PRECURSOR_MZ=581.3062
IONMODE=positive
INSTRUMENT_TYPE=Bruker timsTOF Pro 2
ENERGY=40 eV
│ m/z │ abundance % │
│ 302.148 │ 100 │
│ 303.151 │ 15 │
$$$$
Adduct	[2M+Na]+
Formula	C14H21N3O3
